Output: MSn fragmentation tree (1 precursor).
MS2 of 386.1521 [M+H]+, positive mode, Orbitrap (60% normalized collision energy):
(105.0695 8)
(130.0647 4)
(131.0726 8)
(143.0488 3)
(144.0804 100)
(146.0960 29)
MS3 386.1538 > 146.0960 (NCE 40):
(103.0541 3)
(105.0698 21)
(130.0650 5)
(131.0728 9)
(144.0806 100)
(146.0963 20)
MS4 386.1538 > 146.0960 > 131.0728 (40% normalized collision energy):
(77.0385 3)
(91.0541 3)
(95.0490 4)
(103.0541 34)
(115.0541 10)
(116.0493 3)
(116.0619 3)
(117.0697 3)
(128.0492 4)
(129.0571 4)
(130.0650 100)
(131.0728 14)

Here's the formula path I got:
C20H24N3O3S+ -(C10H12N2O3S)-> C10H12N+ -(CH3)-> C9H9N+
Formula	C20H23N3O3S
Smiles	C1c2ccccc2C(NC(=O)c2cc3c(c(S(N)(=O)=O)c2)CCC3)CN1C
